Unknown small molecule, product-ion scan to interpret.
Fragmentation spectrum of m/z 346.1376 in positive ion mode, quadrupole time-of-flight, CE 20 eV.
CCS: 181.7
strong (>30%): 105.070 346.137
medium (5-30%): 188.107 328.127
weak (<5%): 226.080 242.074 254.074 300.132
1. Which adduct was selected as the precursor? [M+H]+
2. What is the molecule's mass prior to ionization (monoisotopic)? 345.1289
3. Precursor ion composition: C18H18F2N3O2+
4. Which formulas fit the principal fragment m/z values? 328.127 C18H16F2N3O+; 242.074 C10H10F2N3O2+; 226.080 C10H10F2N3O+; 188.107 C12H14NO+; 105.070 C8H9+
5. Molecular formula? C18H17F2N3O2
6. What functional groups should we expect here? amide, lactam, benzene ring, pyridine, aryl fluoride
7. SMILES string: Cc1ccc(CN2CCC(NC(=O)c3ncc(F)cc3F)C2=O)cc1
